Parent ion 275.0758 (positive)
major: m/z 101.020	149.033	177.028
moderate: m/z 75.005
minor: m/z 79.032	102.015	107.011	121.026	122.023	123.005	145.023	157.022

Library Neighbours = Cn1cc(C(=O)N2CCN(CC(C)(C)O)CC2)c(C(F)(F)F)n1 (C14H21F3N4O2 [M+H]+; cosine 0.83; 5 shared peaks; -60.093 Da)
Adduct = [M+H]+
Formula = C10H9F3N4O2
Precursor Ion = C10H10F3N4O2+
Smiles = CCc1noc(Cn2nc(C(F)(F)F)ccc2=O)n1
Instrument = Bruker timsTOF Pro 2
Collision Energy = 40 eV
Ccs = 154.5
